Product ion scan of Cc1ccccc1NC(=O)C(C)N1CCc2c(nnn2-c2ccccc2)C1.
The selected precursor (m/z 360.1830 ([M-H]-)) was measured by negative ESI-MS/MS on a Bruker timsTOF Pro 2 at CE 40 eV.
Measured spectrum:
high (>30%): 142.0658, 106.0662
mid (5-30%): 199.1238, 189.1033, 177.1036, 171.0929, 170.0854, 169.0776, 144.0822, 116.0505, 92.0504
low (<5%): 160.0770
Ion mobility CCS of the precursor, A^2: 190.2
